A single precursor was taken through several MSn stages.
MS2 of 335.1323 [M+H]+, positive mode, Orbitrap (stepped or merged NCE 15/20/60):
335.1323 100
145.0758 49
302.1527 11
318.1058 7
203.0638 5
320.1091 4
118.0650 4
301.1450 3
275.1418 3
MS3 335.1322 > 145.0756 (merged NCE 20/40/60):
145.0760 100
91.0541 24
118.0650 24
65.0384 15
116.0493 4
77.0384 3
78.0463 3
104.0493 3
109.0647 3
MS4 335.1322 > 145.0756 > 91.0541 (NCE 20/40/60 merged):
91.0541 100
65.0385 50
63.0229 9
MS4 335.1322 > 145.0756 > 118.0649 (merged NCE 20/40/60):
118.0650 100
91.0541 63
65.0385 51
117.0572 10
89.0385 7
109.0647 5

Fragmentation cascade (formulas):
C19H19N4S+ -(C10H10N2S)-> C9H9N2+ -(C2H2N2)-> C7H7+
C19H19N4S+ -(C10H10N2S)-> C9H9N2+ -(CHN)-> C8H8N+
- Molecular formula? C19H18N4S
- Structure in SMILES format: Cc1ccc2nc(CSc3nc4c(cc3C#N)CCCC4)[nH]c2c1
